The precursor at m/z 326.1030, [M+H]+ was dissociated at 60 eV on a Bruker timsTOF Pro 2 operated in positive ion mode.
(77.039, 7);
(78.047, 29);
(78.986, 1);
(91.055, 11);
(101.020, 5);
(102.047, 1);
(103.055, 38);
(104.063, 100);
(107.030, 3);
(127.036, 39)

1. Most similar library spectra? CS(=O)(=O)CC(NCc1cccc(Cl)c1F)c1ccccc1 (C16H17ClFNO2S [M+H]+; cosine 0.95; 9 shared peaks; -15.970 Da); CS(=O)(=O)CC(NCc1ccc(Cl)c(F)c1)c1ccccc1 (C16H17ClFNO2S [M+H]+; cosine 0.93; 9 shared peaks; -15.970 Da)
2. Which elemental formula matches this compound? C16H17F2NO2S
3. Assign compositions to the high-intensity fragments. 127.036 C7H5F2+; 104.063 C8H8+; 103.055 C8H7+; 78.047 C6H6+; 77.039 C6H5+
4. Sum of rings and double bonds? 8
5. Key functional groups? sulfone, secondary amine, benzene ring, aryl fluoride
6. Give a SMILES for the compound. CS(=O)(=O)CC(NCc1ccc(F)c(F)c1)c1ccccc1
